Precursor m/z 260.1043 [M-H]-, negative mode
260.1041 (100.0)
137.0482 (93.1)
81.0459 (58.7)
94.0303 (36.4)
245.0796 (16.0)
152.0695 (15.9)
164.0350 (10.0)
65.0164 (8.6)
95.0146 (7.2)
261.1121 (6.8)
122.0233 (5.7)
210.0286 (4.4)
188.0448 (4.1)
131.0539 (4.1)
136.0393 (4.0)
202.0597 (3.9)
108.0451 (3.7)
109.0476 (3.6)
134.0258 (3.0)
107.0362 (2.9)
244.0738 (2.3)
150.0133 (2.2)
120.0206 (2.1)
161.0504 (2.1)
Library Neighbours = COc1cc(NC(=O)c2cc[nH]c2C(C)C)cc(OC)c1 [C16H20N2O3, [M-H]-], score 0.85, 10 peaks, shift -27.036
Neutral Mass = 261.1113
Candidate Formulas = C13H15N3O3 (+0.9 ppm), C8H18F3N3OS (-2.6 ppm), C12H20ClNO3 (-6.1 ppm), C13H18ClF2N (+7.6 ppm), C11H12FN7 (-8.6 ppm); 15 CHNOPSFCl formulas within 10 ppm
Formula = C13H15N3O3
Rdbe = 8
Smiles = COc1cc(NC(=O)c2cnn(C)c2)cc(OC)c1
Instrument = Bruker timsTOF Pro 2
Collision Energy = 20/40/60 eV combined
Ccs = 167.3
